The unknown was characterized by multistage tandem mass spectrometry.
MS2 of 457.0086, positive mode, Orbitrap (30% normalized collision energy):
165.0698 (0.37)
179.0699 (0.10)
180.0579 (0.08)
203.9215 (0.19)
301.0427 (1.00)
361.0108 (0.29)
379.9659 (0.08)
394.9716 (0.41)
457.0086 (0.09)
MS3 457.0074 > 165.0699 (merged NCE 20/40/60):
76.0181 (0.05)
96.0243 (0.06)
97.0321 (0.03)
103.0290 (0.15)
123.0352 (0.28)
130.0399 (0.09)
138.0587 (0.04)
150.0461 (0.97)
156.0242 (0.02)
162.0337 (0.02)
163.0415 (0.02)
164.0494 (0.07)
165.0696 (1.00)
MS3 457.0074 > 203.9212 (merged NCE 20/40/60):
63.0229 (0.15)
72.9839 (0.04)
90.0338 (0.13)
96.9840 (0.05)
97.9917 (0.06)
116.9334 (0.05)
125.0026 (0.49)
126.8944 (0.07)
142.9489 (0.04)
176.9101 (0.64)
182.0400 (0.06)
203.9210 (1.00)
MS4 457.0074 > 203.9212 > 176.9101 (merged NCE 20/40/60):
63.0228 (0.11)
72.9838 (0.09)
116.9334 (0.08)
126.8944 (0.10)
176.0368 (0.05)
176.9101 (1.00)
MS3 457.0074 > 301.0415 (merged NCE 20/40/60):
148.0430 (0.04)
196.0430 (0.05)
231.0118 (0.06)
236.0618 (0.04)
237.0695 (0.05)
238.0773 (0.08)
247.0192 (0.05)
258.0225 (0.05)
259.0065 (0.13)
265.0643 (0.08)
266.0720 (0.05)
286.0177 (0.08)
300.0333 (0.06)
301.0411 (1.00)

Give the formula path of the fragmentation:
C17H16BrClFN4O3+ -(C11H12FN3O3)-> C6H4BrClN+ -(CHN)-> C5H3BrCl+
- Ionized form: [M+H]+
- Determine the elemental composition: C17H15BrClFN4O3
- Assign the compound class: Organoheterocyclic compounds / Benzimidazoles
- Canonical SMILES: Cn1cnc2c(F)c(Nc3ccc(Br)cc3Cl)c(C(=O)NOCCO)cc21
- So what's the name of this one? Selumetinib
